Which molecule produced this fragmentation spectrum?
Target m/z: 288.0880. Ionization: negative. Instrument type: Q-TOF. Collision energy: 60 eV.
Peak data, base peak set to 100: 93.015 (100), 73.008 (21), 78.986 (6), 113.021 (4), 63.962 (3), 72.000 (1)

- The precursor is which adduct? [M-H]-
- Based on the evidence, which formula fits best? C13H17F2NO2S
- Which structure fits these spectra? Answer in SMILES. O=S(C)(=O)NC(c1ccc(F)cc1F)C1CCCC1
